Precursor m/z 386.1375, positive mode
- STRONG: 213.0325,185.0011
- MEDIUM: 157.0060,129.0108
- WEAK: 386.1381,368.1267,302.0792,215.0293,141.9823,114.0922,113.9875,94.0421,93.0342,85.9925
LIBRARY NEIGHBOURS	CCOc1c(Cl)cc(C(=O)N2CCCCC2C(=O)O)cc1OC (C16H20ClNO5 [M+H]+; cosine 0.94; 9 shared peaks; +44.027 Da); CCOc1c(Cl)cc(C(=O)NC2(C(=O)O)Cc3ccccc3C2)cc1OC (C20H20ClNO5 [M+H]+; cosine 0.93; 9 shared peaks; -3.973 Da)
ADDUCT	[M+H]+
FORMULA	C18H24ClNO6
GROUPS	carboxylic acid, amide, methoxy, benzene ring, aryl chloride
SMILES	N(CCC(=O)O)(C(=O)c1cc(Cl)c(OCC)c(OC)c1)C1CCOCC1
INSTRUMENT	Bruker timsTOF Pro 2
COLLISION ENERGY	20/40/60 eV combined
CCS	189.5
